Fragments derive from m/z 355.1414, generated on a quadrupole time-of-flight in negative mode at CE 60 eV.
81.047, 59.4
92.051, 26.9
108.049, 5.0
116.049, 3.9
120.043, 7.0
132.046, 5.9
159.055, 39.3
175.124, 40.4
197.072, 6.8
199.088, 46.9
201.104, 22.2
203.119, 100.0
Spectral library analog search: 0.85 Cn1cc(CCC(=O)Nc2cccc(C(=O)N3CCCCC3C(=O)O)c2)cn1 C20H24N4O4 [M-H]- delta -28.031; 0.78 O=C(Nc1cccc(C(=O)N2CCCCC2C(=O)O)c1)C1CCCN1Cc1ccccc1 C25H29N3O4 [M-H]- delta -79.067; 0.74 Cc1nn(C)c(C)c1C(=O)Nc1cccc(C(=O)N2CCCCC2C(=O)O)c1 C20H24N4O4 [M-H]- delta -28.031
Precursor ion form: [M-H]-
Candidate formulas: C18H20N4O4 (+0.6 ppm), C20H27Cl2F (+3.6 ppm), C8H21ClF4N8O (+6.7 ppm), C13H26F2N4OS2 (-8.2 ppm); 71 CHNOPSFCl formulas within 10 ppm
Which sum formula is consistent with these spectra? C18H20N4O4
Note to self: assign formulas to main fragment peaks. 203.119 C12H15N2O-; 199.088 C12H11N2O-; 175.124 C11H15N2-; 159.055 C9H7N2O-; 81.047 C4H5N2-
Rings/DBs: 11
Proposed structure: Cn1cc(C(=O)Nc2cccc(C(=O)N3CCCCC3C(=O)O)c2)cn1
